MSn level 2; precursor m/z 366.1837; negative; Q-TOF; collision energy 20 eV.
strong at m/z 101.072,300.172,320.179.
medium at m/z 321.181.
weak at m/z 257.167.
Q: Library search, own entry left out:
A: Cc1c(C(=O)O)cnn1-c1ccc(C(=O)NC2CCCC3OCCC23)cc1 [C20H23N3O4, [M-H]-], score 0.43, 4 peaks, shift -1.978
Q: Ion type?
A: [M+HCOO]-
Q: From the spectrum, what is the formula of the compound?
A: C17H24FN3O2
Q: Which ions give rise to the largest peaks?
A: 320.179 C17H23FN3O2-, 300.172 C17H22N3O2-, 101.072 C4H9N2O-
Q: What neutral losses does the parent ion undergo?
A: CH2O2 (formic acid from the adduct) to 320.179
Q: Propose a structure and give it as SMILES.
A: CCNC(=O)CNC(=O)NC(c1ccccc1F)C1CCCC1
